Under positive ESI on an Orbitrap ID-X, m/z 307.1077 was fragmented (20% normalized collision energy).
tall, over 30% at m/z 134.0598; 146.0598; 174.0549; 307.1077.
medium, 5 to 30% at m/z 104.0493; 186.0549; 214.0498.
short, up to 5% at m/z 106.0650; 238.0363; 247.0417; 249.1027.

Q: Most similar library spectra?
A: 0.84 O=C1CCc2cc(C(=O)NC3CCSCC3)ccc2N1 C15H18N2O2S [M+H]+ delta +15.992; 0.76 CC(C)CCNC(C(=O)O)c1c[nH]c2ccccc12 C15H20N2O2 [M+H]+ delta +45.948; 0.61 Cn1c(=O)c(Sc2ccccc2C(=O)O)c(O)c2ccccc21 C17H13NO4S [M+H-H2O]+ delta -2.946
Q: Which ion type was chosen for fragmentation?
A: [M+H]+
Q: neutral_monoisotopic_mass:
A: 306.1004
Q: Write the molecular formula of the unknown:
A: C18H14N2O3
Q: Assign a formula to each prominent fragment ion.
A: 174.0549 C10H8NO2+; 146.0598 C9H8NO+; 134.0598 C8H8NO+
Q: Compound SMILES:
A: O=C(COC(=O)c1ccc2ccccc2n1)Nc1ccccc1
